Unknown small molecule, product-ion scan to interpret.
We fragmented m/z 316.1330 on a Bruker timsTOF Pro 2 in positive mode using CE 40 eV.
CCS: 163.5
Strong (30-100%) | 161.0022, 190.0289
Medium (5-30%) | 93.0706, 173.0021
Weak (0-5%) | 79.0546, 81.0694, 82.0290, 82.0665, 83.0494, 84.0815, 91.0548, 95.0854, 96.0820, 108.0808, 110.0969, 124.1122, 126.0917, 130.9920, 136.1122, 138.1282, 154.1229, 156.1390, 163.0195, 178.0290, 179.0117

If [M+H]+ is correct, the neutral compound is 316.1330 - 1.0073 = 315.1257 Da.
Exam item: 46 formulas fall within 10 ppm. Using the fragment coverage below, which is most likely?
C13H21N3O4S +1.4 ppm, 99%
C11H23F2N3OS2 +2.1 ppm, 91%
C10H19F2N3O6 +4.9 ppm, 91%
The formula C13H21N3O4S best accounts for the observed fragments, at +1.4 ppm and RDBE 5.
Major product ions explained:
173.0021 C5H5N2O3S+, loss of C8H17NO
161.0022 C4H5N2O3S+, loss of C9H17NO
154.1229 C9H16NO+, loss of C4H6N2O3S
95.0854 C7H11+, loss of C6H11N3O4S
93.0706 C7H9+, loss of C6H13N3O4S
82.0665 C5H8N+, loss of C8H14N2O4S
79.0546 C6H7+, loss of C7H15N3O4S
It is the C13H21N3O4S compound drawn as C1CN(S(=O)(=O)c2c(N)noc2C)CCC1C1CCCO1.
